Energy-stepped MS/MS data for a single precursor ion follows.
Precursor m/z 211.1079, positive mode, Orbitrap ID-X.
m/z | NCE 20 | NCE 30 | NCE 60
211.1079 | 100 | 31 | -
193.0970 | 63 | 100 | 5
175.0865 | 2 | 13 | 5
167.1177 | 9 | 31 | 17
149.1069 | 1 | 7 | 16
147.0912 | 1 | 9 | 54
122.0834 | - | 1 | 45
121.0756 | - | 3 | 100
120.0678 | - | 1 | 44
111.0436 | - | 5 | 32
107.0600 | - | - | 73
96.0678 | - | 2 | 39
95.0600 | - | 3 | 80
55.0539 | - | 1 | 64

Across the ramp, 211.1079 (C10H15N2O3+) is the base peak at the low end and 121.0756 (C7H9N2+) at the high end.
Q: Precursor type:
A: [M+H]+
Q: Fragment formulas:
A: 193.0970 C10H13N2O2+, 175.0865 C10H11N2O+, 167.1177 C9H15N2O+, 149.1069 C9H13N2+, 147.0912 C9H11N2+, 122.0834 C7H10N2+, 121.0756 C7H9N2+, 120.0678 C7H8N2+
Q: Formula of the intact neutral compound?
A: C10H14N2O3
Q: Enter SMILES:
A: Cn1ccnc1C1OCCCC1C(=O)O
